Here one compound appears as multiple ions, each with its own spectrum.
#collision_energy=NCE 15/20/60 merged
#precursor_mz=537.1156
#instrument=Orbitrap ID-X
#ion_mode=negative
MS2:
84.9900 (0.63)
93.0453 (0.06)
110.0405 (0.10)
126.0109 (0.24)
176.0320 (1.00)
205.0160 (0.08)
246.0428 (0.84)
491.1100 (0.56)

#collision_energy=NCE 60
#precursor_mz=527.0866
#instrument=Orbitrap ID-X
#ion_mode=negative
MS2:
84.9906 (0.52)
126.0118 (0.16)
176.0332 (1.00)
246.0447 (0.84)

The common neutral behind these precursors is 492.1174 from 537.1156 as [M+HCOO]-, 492.1172 from 527.0866 as [M+Cl]-.
Q: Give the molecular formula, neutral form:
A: C23H20ClF3N4O3
Q: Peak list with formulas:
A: from the [M+Cl]- precursor, 176.0332 C7H5F3NO-, 84.9906 CF3O-
Q: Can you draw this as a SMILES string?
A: O=C(Nc1ccc(OC(F)(F)F)cc1)C1CCCN(c2ccc(=O)n(-c3cccc(Cl)c3)n2)C1
